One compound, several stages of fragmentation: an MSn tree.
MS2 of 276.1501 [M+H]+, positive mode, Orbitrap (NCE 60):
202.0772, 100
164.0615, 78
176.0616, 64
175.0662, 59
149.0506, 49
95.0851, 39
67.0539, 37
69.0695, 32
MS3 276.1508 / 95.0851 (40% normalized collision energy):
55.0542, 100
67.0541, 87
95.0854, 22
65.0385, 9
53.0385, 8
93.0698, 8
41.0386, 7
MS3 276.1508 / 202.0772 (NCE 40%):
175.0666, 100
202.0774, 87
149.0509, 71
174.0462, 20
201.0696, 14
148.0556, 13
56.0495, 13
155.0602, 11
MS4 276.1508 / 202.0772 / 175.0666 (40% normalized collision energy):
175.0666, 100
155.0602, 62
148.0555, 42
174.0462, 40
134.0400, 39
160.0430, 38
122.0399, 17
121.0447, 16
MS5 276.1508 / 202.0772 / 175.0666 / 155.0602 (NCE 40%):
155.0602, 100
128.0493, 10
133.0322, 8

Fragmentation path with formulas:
C15H19FN3O+, minus C8H8FN3O gives C7H11+
C15H19FN3O+, minus C4H10O gives C11H9FN3+, minus CHN gives C10H8FN2+, minus FH gives C10H7N2+
- Formula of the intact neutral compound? C15H18FN3O
- Enter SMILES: CC1(C)CCC(CNc2ncnc3ccc(F)cc23)O1
